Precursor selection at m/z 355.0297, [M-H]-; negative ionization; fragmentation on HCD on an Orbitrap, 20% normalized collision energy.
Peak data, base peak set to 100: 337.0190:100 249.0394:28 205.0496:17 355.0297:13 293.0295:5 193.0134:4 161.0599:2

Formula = C14H12O11
Class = Benzenoids > Benzene and substituted derivatives
Name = (2R)-2-[(3S)-3-carboxy-5,6,7-trihydroxy-1-oxo-3,4-dihydro-1H-2-benzopyran-4-yl]butanedioic acid
Smiles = O=C(O)CC(C(=O)O)C1c2c(cc(O)c(O)c2O)C(=O)OC1C(=O)O
